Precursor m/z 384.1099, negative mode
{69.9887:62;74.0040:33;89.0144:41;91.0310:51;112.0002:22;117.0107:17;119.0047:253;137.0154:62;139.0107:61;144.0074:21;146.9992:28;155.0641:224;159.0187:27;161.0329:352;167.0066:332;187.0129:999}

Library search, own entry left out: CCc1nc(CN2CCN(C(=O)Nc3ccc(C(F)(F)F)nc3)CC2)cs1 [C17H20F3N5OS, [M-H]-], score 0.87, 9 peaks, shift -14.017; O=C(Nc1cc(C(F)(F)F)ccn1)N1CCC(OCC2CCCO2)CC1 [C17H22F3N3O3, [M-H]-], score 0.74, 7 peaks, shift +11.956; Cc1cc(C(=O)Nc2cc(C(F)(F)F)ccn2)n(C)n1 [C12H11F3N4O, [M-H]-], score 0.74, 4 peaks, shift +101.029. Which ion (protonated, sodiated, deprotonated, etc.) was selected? [M-H]-. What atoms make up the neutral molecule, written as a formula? C16H18F3N5OS. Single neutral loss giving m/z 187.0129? C9H15N3S. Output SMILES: Cc1nc(CN2CCN(C(=O)Nc3cccc(C(F)(F)F)n3)CC2)cs1. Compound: 4-[(2-methyl-1,3-thiazol-4-yl)methyl]-N-[6-(trifluoromethyl)pyridin-2-yl]piperazine-1-carboxamide. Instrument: Bruker timsTOF Pro 2. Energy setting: 60 eV. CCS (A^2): 198.1.
